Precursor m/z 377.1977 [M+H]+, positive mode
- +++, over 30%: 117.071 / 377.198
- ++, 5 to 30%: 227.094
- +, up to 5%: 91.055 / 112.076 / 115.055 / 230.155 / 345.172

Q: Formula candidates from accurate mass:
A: C22H24N4O2 (+1.3 ppm), C14H25F5N4O2 (+1.7 ppm), C17H32F4S2 (+6.0 ppm); 71 CHNOPSFCl formulas within 10 ppm
Q: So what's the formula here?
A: C22H24N4O2
Q: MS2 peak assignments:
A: 227.094 C12H11N4O+, 117.071 C9H9+, 115.055 C9H7+
Q: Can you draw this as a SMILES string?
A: COC1(c2nc(-c3ccccn3)no2)CCN(CC=Cc2ccccc2)CC1
Q: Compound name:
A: 2-{5-[4-methoxy-1-(3-phenylprop-2-en-1-yl)piperidin-4-yl]-1,2,4-oxadiazol-3-yl}pyridine
Q: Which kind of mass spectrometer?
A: Bruker timsTOF Pro 2
Q: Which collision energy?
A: 20 eV
Q: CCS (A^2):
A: 191.6
